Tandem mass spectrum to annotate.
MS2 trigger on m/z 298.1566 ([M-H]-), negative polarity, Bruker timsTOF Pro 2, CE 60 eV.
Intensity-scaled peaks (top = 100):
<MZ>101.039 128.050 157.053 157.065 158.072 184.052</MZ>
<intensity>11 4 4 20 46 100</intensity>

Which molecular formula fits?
C17H21N3O2
Which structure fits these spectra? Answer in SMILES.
C1COCCC1(CC)C(=O)Nc1cc(-c2ccccc2)n[nH]1
